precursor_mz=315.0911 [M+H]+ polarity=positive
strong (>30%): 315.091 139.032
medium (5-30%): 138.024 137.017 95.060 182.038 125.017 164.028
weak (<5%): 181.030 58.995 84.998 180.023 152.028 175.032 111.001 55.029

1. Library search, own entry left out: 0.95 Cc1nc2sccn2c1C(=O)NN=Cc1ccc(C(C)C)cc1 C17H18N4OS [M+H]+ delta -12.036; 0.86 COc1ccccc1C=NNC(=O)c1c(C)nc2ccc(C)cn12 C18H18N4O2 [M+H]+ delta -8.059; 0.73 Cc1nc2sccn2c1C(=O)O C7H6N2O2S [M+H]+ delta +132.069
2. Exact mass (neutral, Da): 314.0837
3. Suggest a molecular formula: C15H14N4O2S
4. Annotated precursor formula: C15H15N4O2S+
5. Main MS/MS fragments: 139.032 C6H7N2S+, 138.024 C6H6N2S+, 137.017 C6H5N2S+
6. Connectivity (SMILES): c1(C(=O)NN=Cc2cccc(OC)c2)c(C)nc2sccn12
7. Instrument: Orbitrap ID-X, MSn scans merged into one pseudo-MS2
8. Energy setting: stepped or merged NCE 15/20/30/40/60
